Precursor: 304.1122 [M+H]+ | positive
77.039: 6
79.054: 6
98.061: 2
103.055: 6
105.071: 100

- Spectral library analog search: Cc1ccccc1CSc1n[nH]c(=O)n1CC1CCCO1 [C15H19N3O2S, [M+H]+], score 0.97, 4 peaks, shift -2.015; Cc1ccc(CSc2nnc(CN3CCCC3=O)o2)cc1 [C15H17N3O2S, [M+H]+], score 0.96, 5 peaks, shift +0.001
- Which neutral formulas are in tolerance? C7H19ClFN7OS (+1.6 ppm), C15H17N3O2S (+2.6 ppm), C12H15F2N3O4 (+6.1 ppm), C9H17ClF3N5O (-8.1 ppm); 44 CHNOPSFCl formulas within 10 ppm
- What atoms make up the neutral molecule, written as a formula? C15H17N3O2S
- Can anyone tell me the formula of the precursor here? C15H18N3O2S+
- Interpret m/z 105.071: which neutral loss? C7H9N3O2S
- What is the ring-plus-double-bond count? 9
- Proposed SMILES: Cc1cccc(CSc2nnc(CN3CCCC3=O)o2)c1
- Instrument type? Bruker timsTOF Pro 2
- Which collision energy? 40 eV
- Collision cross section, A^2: 174.1
